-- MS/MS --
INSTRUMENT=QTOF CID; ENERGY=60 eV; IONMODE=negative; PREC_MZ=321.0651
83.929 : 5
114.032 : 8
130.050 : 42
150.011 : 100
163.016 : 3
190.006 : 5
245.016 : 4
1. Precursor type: [M-H]-
2. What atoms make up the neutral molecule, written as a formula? C15H15ClN2O4
3. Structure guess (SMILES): O=C(O)C1COCCN1C(=O)Cn1ccc2ccc(Cl)cc21
